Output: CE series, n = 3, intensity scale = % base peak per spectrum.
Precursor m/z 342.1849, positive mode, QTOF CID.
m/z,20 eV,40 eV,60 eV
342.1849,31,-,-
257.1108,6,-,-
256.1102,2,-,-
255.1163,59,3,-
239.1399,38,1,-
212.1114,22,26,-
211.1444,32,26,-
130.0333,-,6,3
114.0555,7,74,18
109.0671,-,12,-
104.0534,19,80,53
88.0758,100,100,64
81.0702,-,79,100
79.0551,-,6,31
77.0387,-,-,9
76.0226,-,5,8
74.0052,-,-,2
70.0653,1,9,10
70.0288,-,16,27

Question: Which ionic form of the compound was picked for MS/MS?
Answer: [M+NH4]+
Question: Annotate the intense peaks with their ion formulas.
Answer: 255.1163 C12H19N2O2S+, 212.1114 C11H18NOS+, 104.0534 C4H10NS+, 79.0551 C6H7+, 70.0288 C3H4NO+
Question: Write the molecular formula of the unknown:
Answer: C16H24N2O3S
Question: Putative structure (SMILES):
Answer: CCS(=O)(=O)N1CCC(C(=O)N(C)C)(c2ccccc2)CC1
